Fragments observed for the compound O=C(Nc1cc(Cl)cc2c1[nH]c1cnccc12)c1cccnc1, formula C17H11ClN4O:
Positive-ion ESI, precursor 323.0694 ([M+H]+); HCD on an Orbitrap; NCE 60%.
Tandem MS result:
- intermediate: 78.0338 [C5H4N+], 106.0287 [C6H4NO+], 174.0107
- dominant: 166.0527 [C11H6N2+], 201.0215 [C11H6ClN2+], 217.0404, 219.0322, 305.0593 [C17H10ClN4+]
